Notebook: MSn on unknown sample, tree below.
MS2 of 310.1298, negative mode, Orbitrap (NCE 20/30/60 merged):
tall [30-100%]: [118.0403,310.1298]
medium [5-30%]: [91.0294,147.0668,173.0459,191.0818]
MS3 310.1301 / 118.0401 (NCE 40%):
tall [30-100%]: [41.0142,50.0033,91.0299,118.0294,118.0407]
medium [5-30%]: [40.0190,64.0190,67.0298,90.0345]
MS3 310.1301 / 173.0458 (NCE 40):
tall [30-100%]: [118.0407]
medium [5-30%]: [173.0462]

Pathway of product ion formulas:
C16H16N5O2-, minus C10H12N2O2 gives C6H4N3-
C16H16N5O2-, minus C8H11NO gives C8H5N4O-
Q: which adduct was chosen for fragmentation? [M-H]-
Elemental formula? C16H17N5O2
Deduced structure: COc1ccc(CNC(=O)NCc2nnc3ccccn23)cc1
